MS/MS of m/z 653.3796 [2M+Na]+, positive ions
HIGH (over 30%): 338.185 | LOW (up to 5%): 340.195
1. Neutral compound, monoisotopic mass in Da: 315.1947
2. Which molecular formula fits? C18H25N3O2
3. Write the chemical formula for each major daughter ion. 338.185 C18H25N3NaO2+
4. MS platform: Bruker timsTOF Pro 2
5. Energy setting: 40 eV
6. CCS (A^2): 262.8
